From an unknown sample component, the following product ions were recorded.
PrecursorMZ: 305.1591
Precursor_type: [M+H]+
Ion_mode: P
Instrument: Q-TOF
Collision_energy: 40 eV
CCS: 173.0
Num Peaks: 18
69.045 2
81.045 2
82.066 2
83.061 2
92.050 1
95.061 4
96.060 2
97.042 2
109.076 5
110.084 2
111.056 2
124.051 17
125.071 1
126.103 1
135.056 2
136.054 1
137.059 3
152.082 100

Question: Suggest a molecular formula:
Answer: C13H19F3N4O
Question: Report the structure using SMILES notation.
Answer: CCc1nn(C)cc1NC(=O)NC(C)(C1CC1)C(F)(F)F
Question: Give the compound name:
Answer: 3-(2-cyclopropyl-1,1,1-trifluoropropan-2-yl)-1-(3-ethyl-1-methyl-1H-pyrazol-4-yl)urea
